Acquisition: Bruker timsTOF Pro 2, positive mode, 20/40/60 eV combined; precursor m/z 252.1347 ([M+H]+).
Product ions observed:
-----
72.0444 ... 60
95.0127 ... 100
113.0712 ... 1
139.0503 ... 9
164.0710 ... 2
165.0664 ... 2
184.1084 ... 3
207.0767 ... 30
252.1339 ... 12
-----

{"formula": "C12H17N3O3", "rdbe": "6", "groups": "amide; urea; piperazine; furan", "smiles": "O=C(c1ccco1)N1CCN(C(=O)N(C)C)CC1"}
